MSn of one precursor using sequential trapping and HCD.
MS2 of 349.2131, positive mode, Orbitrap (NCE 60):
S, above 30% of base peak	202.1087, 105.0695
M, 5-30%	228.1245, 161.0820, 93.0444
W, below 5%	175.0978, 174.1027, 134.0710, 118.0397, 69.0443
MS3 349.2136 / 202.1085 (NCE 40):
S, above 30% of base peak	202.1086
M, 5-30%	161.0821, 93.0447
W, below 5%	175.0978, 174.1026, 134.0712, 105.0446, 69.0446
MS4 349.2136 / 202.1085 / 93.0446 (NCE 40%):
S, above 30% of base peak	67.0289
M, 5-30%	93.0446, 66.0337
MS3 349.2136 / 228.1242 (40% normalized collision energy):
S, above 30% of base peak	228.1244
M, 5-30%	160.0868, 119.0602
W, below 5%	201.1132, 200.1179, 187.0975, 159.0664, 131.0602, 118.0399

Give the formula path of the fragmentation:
C20H25N6+, minus C10H13N gives C10H12N5+, minus C5H7N3 gives C5H5N2+
C20H25N6+, minus C8H11N gives C12H14N5+
- PRECURSOR_TYPE: [M+H]+
- Suggest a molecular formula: C20H24N6
- Suggested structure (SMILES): Cc1nc(N2CCN(CCc3ccccc3)CC2)cc(-n2cccn2)n1
